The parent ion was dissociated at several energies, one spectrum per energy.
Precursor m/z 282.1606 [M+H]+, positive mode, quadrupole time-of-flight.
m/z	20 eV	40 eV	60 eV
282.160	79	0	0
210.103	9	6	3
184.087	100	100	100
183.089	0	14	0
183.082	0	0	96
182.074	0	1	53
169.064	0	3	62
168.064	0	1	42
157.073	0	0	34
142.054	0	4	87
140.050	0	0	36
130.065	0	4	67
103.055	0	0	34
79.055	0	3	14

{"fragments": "184.087 C11H10N3+; 140.050 C10H6N+; 79.055 C6H7+", "formula": "C17H19N3O", "smiles": "Cc1ccc2ncc(C#N)c(NC3CC(O)C3(C)C)c2c1"}
